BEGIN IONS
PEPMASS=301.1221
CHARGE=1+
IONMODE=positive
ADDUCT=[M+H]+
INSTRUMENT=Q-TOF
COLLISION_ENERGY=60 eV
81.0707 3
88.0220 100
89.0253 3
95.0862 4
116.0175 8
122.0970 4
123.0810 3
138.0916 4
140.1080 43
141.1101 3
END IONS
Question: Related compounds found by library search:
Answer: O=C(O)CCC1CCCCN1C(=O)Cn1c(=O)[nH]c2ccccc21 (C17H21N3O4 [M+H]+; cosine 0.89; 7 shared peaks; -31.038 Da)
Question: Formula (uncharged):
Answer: C13H20N2O4S
Question: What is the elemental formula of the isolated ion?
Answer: C13H21N2O4S+
Question: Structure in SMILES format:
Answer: O=C(O)CCC1CCCCN1C(=O)CN1CSCC1=O
